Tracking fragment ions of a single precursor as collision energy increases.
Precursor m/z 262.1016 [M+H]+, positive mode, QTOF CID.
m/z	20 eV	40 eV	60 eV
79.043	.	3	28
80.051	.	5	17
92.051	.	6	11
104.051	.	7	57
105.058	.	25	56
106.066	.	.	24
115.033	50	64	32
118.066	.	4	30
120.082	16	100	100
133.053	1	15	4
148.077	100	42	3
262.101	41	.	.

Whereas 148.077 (C9H10NO+) is the most intense fragment under gentle conditions, 120.082 (C8H10N+) prevails under harsh ones.
What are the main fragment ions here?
148.077 C9H10NO+, 133.053 C8H7NO+, 120.082 C8H10N+, 118.066 C8H8N+, 115.033 C4H7N2S+, 106.066 C7H8N+, 105.058 C7H7N+, 104.051 C7H6N+
Formula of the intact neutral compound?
C13H15N3OS
Which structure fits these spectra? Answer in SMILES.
Cc1csc(NC(=O)CC(C)c2ccncc2)n1
